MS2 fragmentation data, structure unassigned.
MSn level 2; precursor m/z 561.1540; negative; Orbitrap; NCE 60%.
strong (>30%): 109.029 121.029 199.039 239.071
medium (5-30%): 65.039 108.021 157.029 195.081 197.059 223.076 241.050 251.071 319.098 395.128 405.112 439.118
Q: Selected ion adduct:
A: [M-H]-
Q: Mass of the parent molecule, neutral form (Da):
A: 562.1628
Q: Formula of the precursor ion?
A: C34H25O8-
Q: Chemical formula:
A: C34H26O8
Q: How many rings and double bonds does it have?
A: 22
Q: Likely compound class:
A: Phenylpropanoids and polyketides / 2-arylbenzofuran flavonoids
Q: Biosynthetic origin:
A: Shikimates and Phenylpropanoids; Isoflavonoids
Q: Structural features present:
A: phenol, benzene ring, furan
Q: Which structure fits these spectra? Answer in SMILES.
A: CC1=CC2c3c(O)cc(-c4cc5ccc(O)cc5o4)cc3OC3(c4ccc(O)cc4O)Oc4cc(O)ccc4C(C1)C23
Q: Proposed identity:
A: Albanol A
Q: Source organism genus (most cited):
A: Morus
